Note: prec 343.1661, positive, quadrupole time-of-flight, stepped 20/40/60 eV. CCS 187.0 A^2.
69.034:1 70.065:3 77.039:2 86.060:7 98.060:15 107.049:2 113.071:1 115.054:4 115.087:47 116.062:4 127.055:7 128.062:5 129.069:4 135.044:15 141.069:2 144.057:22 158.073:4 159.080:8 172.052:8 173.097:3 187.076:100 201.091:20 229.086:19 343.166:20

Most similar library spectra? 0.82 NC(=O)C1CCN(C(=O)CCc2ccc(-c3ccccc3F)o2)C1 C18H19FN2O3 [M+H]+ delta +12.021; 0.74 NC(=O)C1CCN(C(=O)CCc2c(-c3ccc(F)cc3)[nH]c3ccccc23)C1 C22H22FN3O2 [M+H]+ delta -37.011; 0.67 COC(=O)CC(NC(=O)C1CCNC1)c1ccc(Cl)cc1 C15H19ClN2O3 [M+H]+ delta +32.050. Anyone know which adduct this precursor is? [M+H]+. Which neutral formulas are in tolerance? C19H22N2O4 (+2.5 ppm), C18H27ClO4 (-2.8 ppm), C13H23N6O3P (+5.5 ppm), C13H31N2O2PS2 (+6.9 ppm); 56 CHNOPSFCl formulas within 10 ppm. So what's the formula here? C19H22N2O4. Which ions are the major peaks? 229.086 C14H13O3+; 201.091 C13H13O2+; 187.076 C12H11O2+; 159.080 C11H11O+; 144.057 C10H8O+; 135.044 C8H7O2+; 115.087 C5H11N2O+; 98.060 C5H8NO+. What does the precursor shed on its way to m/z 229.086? C5H10N2O. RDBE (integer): 10. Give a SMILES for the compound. COc1ccc(-c2ccc(CCC(=O)N3CCC(C(N)=O)C3)o2)cc1.
